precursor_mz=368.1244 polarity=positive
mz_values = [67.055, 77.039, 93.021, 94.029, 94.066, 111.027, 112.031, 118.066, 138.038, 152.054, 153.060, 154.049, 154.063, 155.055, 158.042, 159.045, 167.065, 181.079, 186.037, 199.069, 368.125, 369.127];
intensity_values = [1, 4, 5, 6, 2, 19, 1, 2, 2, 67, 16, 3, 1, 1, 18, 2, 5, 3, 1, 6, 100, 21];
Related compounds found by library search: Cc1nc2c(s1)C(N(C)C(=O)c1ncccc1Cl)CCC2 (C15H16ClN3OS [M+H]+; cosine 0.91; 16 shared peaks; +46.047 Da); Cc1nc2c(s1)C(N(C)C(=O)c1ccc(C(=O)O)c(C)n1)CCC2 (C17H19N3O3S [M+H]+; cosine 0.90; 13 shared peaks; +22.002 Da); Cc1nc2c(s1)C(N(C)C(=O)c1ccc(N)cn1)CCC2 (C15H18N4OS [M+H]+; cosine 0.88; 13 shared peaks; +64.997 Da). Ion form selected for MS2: [M+H]+. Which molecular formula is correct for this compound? C17H19F2N3O2S. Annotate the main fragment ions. 199.069 C9H9F2N2O+, 158.042 C7H6F2NO+, 93.021 C5H3NO+. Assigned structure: Cc1nc2c(s1)C(N(C)C(=O)c1cccc(OCC(F)F)n1)CCC2. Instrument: Bruker timsTOF Pro 2. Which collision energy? 20/40/60 eV combined. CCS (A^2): 181.6.
